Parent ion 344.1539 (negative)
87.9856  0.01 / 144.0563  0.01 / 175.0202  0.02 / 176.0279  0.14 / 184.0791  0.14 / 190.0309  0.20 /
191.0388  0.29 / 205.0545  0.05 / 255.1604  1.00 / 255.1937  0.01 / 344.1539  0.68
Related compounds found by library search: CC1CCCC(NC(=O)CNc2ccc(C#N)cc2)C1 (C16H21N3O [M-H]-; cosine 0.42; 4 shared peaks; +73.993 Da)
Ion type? [M-H]-
What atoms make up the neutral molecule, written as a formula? C17H23N5OS
Annotate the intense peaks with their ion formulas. 205.0545 C9H9N4S-; 191.0388 C8H7N4S-
What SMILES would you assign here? CC1CCCCC1NC(=O)CSc1nnc(-c2ccccc2)n1N
Which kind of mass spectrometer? Orbitrap ID-X
CE: 20% (normalized)
